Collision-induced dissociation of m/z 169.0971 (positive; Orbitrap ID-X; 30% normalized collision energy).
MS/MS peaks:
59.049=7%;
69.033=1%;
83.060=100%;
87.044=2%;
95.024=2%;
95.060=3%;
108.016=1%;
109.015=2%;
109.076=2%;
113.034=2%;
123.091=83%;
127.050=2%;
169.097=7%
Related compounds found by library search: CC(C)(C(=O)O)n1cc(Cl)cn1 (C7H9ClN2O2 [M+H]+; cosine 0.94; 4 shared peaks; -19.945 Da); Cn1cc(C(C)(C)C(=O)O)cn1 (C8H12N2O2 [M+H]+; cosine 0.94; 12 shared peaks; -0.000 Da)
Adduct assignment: [M+H]+
Anyone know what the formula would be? C8H12N2O2
Anyone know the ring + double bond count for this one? 4
Translate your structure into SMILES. Cc1ccn(C(C)(C)C(=O)O)n1
